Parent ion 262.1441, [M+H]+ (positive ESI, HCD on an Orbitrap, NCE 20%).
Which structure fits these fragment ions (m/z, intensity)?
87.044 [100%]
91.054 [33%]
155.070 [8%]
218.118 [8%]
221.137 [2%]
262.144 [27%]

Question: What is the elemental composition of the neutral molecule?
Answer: C15H19NO3
Question: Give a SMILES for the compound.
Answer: c1ccccc1CNC(=O)C1(C2(C)OCCO2)CC1
